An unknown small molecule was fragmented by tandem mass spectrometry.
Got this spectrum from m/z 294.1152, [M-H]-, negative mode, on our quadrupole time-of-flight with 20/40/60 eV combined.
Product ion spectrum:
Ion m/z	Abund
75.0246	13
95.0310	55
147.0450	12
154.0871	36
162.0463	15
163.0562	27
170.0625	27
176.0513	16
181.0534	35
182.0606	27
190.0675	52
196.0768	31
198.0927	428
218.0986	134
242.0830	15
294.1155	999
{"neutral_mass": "295.1220", "fragments": "218.0986 C13H13FNO-; 198.0927 C13H12NO-; 95.0310 C6H4F-", "formula": "C15H18FNO4", "rdbe": "7", "groups": "carboxylic acid, amide, methoxy, benzene ring, pyrrolidine, aryl fluoride", "smiles": "COC(C)(C(=O)N1CCCC1C(=O)O)c1ccccc1F", "name": "(2S)-1-[2-(2-fluorophenyl)-2-methoxypropanoyl]pyrrolidine-2-carboxylic acid"}
